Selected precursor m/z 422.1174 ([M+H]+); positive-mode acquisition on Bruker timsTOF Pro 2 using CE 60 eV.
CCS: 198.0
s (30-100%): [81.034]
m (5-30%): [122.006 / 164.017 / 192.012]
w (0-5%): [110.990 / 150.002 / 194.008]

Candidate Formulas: C22H19N3O4S (+1.2 ppm), C14H21ClF5N5S (-6.0 ppm), C10H25FN7O4PS2 (-7.1 ppm); 206 CHNOPSFCl formulas within 10 ppm
Formula: C22H19N3O4S
Precursor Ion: C22H20N3O4S+
Fragments: 192.012 C9H6NO2S+; 164.017 C8H6NOS+; 150.002 C7H4NOS+; 122.006 C6H4NS+; 81.034 C5H5O+
Groups: amide, benzene ring, furan, thiophene
Smiles: Cc1oc(-c2cccs2)nc1C(=O)N(CC(=O)Nc1ccccc1)Cc1ccco1
Name: 2-{N-[(furan-2-yl)methyl]-1-[5-methyl-2-(thiophen-2-yl)-1,3-oxazol-4-yl]formamido}-N-phenylacetamide
